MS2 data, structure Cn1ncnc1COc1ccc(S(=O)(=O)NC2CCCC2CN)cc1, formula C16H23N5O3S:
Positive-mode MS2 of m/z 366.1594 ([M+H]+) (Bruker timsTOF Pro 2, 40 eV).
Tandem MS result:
96.0569 [100] C4H6N3+
252.0451 [38] C10H10N3O3S+
81.0711 [23] C6H9+
188.0829 [16] C10H10N3O+
98.0976 [15] C6H12N+
269.0712 [7] C10H13N4O3S+
204.0776 [7]
79.0556 [6] C6H7+
160.0877 [4] C9H10N3+
220.0546 [3]
190.0974 [2] C10H12N3O+
170.0716 [2] C10H8N3+
CCS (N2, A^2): 187.7
